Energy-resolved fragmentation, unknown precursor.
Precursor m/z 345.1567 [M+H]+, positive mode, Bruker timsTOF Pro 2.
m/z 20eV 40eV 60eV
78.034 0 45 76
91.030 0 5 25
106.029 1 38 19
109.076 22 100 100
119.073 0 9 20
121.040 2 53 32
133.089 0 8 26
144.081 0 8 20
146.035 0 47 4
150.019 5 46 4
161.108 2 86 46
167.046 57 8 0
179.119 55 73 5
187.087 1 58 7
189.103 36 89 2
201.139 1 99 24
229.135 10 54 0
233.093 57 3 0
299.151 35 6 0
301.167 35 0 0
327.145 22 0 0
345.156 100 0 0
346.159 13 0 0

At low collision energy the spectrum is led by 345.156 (C17H21N4O4+); at high energy, 109.076 (C6H9N2+) takes over.
Fragments	327.145 C17H19N4O3+; 301.167 C16H21N4O2+; 299.151 C16H19N4O2+; 233.093 C12H13N2O3+; 189.103 C11H13N2O+; 187.087 C11H11N2O+; 179.119 C10H15N2O+; 167.046 C7H7N2O3+
Formula	C17H20N4O4
Smiles	CC(C)c1nc(C2(NC(=O)c3cc(C(=O)O)ccn3)CCCC2)no1
